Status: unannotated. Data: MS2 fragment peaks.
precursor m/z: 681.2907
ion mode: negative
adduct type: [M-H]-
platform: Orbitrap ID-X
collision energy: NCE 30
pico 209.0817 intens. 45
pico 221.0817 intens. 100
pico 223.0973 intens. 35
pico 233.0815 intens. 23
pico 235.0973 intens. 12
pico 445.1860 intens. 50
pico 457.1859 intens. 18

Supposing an [M-H]- ion, M works out to 681.2907 + 1.0073 = 682.2980 Da.
446 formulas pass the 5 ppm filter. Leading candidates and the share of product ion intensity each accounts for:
C31H47N4O11P +0.1 ppm, 100%
C32H47ClN4O10 -0.1 ppm, 100%
C42H48ClO4P +0.1 ppm, 100%
C37H46O12 -1.4 ppm, 100%
Parsimony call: C37H46O12 (-1.4 ppm, RDBE 15) beats C31H47N4O11P, which covers the fragments equally but needs more heteroatom kinds.
Sub-formulas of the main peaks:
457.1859 C25H29O8-, loss of C12H16O4
445.1860 C24H29O8-, loss of C13H16O4
235.0973 C13H15O4-, loss of C24H30O8
233.0815 C13H13O4-, loss of C24H32O8
223.0973 C12H15O4-, loss of C25H30O8
221.0817 C12H13O4-, loss of C25H32O8
209.0817 C11H13O4-, loss of C26H32O8
Substructure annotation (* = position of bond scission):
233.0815 *Cc1c(O)c(C*)c(O)c(C(=O)C(C)CC)c1O
What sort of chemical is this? Linear diarylheptanoids
Verdict: Agrimol B, formula C37H46O12, SMILES CCCC(=O)c1c(O)c(Cc2c(O)c(Cc3c(O)c(C)c(OC)c(C(=O)CCC)c3O)c(O)c(C(=O)C(C)CC)c2O)c(O)c(C)c1OC.
